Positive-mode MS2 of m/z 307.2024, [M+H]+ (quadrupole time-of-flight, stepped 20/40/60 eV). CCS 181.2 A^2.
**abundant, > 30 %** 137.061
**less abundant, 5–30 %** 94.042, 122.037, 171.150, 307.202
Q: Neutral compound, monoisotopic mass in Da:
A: 306.1943
Q: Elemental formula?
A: C17H26N2O3
Q: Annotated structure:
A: COc1cc(CN2CCN(C3CCOCC3)CC2)ccc1O
Q: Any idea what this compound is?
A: 2-methoxy-4-{[4-(oxan-4-yl)piperazin-1-yl]methyl}phenol
